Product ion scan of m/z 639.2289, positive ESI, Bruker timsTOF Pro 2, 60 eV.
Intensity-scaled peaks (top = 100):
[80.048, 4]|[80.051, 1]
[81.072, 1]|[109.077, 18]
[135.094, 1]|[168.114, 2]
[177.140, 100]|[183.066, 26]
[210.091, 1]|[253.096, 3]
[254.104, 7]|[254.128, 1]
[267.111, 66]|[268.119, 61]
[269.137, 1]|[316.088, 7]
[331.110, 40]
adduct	[2M+Na]+
formula	C15H20N2O3S
fragments	267.111 C14H16N2NaO2+; 80.048 C3H7NNa+
smiles	COc1ccc2[nH]cc(CC(=O)NC(C)CS(C)=O)c2c1
